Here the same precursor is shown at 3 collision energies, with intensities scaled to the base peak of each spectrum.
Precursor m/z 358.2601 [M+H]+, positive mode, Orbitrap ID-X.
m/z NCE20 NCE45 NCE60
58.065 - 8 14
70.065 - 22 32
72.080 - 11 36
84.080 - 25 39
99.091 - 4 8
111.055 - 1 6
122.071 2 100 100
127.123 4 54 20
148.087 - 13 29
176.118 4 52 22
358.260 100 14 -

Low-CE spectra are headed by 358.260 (C20H32N5O+); high-CE spectra are headed by 122.071 (C6H8N3+).
What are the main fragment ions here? 176.118 C10H14N3+; 148.087 C8H10N3+; 127.123 C7H15N2+; 122.071 C6H8N3+; 84.080 C5H10N+; 72.080 C4H10N+; 70.065 C4H8N+; 58.065 C3H8N+. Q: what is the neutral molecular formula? C20H31N5O. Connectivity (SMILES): CCN1CCN(CC#CCOC2CCN(c3cncc(C)n3)CC2)CC1.
